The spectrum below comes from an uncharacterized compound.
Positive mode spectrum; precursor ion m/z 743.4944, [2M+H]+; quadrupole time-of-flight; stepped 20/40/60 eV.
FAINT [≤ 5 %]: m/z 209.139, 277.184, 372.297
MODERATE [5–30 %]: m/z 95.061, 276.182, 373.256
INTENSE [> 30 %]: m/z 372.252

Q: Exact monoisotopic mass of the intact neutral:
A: 371.2434
Q: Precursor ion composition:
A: C38H59N14O2+
Q: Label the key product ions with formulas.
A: 372.252 C19H30N7O+, 276.182 C14H22N5O+, 95.061 C5H7N2+
Q: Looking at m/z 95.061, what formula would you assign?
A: C5H7N2+
Q: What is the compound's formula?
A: C19H29N7O
Q: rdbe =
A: 9
Q: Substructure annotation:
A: amide, primary amine, aniline nitrogen, pyrrolidine, pyrazole, pyrimidine
Q: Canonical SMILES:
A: Cc1nc(C(=O)N(Cc2cnn(C)c2)C(C)C)nc(N2CCC(N)C2)c1C
